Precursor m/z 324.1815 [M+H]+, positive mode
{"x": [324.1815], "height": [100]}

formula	C18H21N5O
instrument	Orbitrap ID-X
collision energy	NCE 15%
